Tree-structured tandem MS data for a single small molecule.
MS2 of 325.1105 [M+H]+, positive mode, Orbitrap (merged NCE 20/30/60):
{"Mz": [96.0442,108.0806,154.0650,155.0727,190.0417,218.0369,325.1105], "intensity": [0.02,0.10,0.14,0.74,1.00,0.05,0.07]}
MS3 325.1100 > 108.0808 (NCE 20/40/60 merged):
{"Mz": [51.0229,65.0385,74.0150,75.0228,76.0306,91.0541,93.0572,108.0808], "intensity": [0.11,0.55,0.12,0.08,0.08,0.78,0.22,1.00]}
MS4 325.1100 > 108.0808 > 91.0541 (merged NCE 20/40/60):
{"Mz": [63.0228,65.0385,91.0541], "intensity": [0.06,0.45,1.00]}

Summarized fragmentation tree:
C19H18ClN2O+ -(C12H8ClNO)-> C7H10N+ -(H3N)-> C7H7+
1. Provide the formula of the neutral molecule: C19H17ClN2O
2. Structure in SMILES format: C(=O)(Cc1cccn1-c1ccc(Cl)cc1)Nc1ccccc1C
3. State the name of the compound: 2-[1-(4-chlorophenyl)-1H-pyrrol-2-yl]-N-(2-methylphenyl)acetamide
